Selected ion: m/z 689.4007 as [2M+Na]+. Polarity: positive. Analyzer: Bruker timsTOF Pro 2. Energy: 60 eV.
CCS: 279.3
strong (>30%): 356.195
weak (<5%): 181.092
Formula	C18H27N3O3
Fragments	356.195 C18H27N3NaO3+
